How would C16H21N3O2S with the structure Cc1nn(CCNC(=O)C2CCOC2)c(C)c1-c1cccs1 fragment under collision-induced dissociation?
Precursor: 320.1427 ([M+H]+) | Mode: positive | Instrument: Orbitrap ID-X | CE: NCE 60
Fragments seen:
#,m/e,Relative (%),ion
1,142.086,100,C7H12NO2+
2,98.060,63,C5H8NO+
3,68.049,53,C4H6N+
4,112.075,28,C6H10NO+
5,179.063,16,C9H11N2S+
6,69.033,14,C4H5O+
7,45.033,10,C2H5O+
8,44.049,5,C2H6N+
9,71.049,5,C4H7O+
10,81.033,4,C5H5O+
11,80.049,3,C5H6N+
12,205.079,2,C11H13N2S+
